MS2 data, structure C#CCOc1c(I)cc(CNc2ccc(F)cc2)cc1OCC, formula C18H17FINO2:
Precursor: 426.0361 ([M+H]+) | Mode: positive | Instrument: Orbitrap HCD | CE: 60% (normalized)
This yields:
- High [30-100%]: 78.046 [C6H6+], 103.054, 104.062, 115.054, 131.049
- Mid [5-30%]: 117.070, 132.057, 145.065 [C10H9O+], 160.052, 256.946 [C9H6IO+]
